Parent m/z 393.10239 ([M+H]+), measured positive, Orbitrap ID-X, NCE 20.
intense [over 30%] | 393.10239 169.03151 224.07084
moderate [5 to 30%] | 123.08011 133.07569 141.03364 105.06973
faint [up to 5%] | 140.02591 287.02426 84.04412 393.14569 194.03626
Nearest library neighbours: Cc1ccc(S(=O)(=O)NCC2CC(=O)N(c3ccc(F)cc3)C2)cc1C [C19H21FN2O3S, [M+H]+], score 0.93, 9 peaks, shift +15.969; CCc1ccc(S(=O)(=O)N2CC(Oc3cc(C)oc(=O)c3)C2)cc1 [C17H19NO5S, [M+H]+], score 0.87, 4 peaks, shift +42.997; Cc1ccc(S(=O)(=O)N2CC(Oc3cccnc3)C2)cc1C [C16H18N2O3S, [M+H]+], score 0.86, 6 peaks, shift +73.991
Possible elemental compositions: C19H21ClN2O3S (-2.6 ppm), C14H18F2N4O5S (-3.8 ppm), C18H13FN8S (-4.3 ppm), C13H10F6N8 (+4.7 ppm); 97 CHNOPSFCl formulas within 5 ppm
Composition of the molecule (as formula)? C19H21ClN2O3S
Predicted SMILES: Cc1ccc(S(=O)(=O)NCC2CC(=O)N(c3ccc(Cl)cc3)C2)c(C)c1
